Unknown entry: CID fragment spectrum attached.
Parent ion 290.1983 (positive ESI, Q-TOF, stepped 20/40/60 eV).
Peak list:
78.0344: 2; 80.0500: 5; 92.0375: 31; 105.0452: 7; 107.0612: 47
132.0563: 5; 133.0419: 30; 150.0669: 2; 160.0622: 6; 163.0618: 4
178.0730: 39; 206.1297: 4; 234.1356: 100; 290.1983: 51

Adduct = [M+H]+
Fragments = 234.1356 C11H16N5O+; 178.0730 C7H8N5O+; 163.0618 C7H7N4O+; 160.0622 C7H6N5+; 80.0500 C5H6N+
Formula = C15H23N5O
Smiles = CCC(C)N(C(=O)c1cnc2c(c1)nnn2C)C(C)CC
Name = N,N-bis(butan-2-yl)-3-methyl-3H-[1,2,3]triazolo[4,5-b]pyridine-6-carboxamide
